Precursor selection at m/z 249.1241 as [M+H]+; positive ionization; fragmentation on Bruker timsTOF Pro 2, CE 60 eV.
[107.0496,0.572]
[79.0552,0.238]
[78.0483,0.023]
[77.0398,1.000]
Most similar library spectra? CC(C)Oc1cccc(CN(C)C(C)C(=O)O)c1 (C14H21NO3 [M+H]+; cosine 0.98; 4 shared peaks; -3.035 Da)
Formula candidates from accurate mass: C13H16N2O3 (+2.9 ppm), C8H17ClN6O (+6.4 ppm), C11H13FN6 (-7.0 ppm), C7H17N6O2P (+7.1 ppm); 10 CHNOPSFCl formulas within 10 ppm
Elemental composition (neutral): C13H16N2O3
Main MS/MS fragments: 107.0496 C7H7O+, 79.0552 C6H7+, 77.0398 C6H5+
IHD? 7
Structure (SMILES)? CC1NC(=O)N(Cc2cccc(O)c2)C(=O)C1C
